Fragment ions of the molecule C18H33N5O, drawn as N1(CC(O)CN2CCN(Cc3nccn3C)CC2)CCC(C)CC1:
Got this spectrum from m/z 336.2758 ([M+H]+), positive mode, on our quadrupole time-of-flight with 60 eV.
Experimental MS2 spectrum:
[
70.066|9 (C4H8N+)
82.066|4 (C5H8N+)
95.061|55 (C5H7N2+)
97.076|3 (C5H9N2+)
98.084|12 (C5H10N2+)
111.092|10 (C6H11N2+)
112.076|4 (C6H10NO+)
112.113|100 (C7H14N+)
113.108|15 (C6H13N2+)
142.123|3 (C8H16NO+)
156.139|18 (C9H18NO+)
157.133|7 (C8H17N2O+)
]
